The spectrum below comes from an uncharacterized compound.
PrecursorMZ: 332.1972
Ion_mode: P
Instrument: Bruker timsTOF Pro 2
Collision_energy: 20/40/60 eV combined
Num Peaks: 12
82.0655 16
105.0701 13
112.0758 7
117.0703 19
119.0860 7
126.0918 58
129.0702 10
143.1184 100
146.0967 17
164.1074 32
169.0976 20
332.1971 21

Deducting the [M+H]+ adduct from the precursor gives 332.1972 - 1.0073 = 331.1899 Da.
Within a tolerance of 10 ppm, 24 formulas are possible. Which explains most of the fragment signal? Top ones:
C18H25N3O3 +1.0 ppm, 100%
C12H26N7O2P +4.1 ppm, 97%
C11H22FN9O2 +5.7 ppm, 97%
C14H21N9O +9.1 ppm, 93%
Final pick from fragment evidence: C18H25N3O3, at +1.0 ppm, RDBE 8.
Fragment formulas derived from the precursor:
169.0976 C8H13N2O2+, loss of C10H13NO
164.1074 C10H14NO+, loss of C8H12N2O2
146.0967 C10H12N+, loss of C8H14N2O3
143.1184 C7H15N2O+, loss of C11H11NO2
126.0918 C7H12NO+, loss of C11H14N2O2
117.0703 C9H9+, loss of C9H17N3O3
82.0655 C5H8N+, loss of C13H18N2O3
Best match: 1-{[(3S)-3,4-dihydro-1H-2-benzopyran-3-yl]methyl}-3-[(1-methyl-2-oxopiperidin-4-yl)methyl]urea (C18H25N3O3), SMILES CN1CCC(CNC(=O)NCC2Cc3ccccc3CO2)CC1=O
